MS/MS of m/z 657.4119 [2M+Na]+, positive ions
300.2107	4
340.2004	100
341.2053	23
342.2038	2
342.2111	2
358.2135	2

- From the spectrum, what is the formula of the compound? C18H27N3O2
- Best-matching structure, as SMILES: Cn1cc(C2CC2C(=O)N2CC(C)(C)OC3(CCCC3)C2)cn1
- MS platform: Bruker timsTOF Pro 2
- CE: 40 eV
- CCS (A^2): 271.1
